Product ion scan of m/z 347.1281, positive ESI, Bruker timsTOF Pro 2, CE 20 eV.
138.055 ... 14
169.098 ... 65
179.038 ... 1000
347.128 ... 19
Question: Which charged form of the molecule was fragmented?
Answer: [M+H]+
Question: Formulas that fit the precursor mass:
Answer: C10H18F4N6OS (+2.7 ppm), C14H22N2O6S (+2.8 ppm), C17H19ClN4O2 (+3.4 ppm), C12H19FN6O3S (-4.4 ppm), C14H25ClF2O3S (+7.9 ppm); 87 CHNOPSFCl formulas within 10 ppm
Question: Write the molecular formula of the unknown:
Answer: C17H19ClN4O2
Question: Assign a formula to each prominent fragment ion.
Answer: 179.038 C9H8ClN2+; 169.098 C8H13N2O2+
Question: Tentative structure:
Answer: CCc1nc(C(=O)N(C)C(C)c2nc3cc(Cl)ccc3[nH]2)c(C)o1
